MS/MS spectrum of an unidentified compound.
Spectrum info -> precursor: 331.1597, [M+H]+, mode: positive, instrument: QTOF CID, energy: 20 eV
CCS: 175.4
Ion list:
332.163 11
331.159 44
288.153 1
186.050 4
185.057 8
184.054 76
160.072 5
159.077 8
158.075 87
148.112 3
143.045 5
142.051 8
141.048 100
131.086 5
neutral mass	330.1514
precursor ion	C17H23N4OS+
fragments	184.054 C7H10N3OS+; 158.075 C6H12N3S+; 141.048 C6H9N2S+; 131.086 C10H11+
formula	C17H22N4OS
rdbe	9
groups	urea, benzene ring, thiazole
smiles	C(NC(=O)NCc1csc(N(C)C)n1)C1(c2ccccc2)CC1
name	1-{[2-(dimethylamino)-1,3-thiazol-4-yl]methyl}-3-[(1-phenylcyclopropyl)methyl]urea
